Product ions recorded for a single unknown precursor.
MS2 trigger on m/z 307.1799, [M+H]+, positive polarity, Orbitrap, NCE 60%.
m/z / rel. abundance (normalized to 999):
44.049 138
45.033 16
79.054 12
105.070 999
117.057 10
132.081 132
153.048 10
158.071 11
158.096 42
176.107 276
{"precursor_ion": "C20H23N2O+", "fragments": "176.107 C11H14NO+; 105.070 C8H9+; 44.049 C2H6N+", "formula": "C20H22N2O", "rdbe": "11", "smiles": "C(=O)(Cc1cccc(C)c1)NCCn1c(C)cc2ccccc21"}
